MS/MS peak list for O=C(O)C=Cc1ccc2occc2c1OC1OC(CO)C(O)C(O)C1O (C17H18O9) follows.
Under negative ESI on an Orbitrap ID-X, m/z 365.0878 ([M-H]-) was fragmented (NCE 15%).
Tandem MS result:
S 30-100%	203.0344 [C11H7O4-]
M 5-30%	59.0137 [C2H3O2-]	89.0244 [C3H5O3-]	101.0244 [C4H5O3-]	119.0349 [C4H7O4-]	159.0452 [C10H7O2-]	365.0854
W 0-5%	71.0137 [C3H3O2-]
